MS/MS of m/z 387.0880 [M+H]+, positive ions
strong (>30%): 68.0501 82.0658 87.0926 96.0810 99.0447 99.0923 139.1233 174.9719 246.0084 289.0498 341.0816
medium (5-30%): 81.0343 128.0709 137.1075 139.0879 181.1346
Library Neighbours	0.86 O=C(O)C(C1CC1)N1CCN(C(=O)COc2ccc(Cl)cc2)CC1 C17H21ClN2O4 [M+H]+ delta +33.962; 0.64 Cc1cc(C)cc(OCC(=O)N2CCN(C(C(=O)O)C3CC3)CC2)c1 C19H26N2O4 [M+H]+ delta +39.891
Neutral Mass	386.0800
Candidate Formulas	C11H17F2N4O7P (+1.1 ppm), C17H20Cl2N2O4 (+1.8 ppm), C21H20ClO3P (-8.1 ppm); 188 CHNOPSFCl formulas within 10 ppm
Formula	C17H20Cl2N2O4
Smiles	O=C(O)C(C1CC1)N1CCN(C(=O)COc2ccc(Cl)cc2Cl)CC1
Instrument	Bruker timsTOF Pro 2
Collision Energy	40 eV
Ccs	185.8
